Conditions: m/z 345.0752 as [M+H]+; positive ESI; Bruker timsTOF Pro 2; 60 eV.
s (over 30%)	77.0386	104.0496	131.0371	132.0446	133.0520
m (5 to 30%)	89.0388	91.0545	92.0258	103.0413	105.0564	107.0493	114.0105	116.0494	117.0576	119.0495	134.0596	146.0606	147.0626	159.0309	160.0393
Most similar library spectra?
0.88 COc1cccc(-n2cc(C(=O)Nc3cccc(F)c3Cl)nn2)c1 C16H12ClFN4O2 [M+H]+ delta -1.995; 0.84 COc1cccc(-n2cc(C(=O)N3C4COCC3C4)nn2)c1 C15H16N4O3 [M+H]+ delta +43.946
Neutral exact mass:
344.0676
Proposed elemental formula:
C16H13ClN4O3
Report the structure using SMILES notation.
COc1cccc(-n2cc(C(=O)Nc3cccc(Cl)c3O)nn2)c1
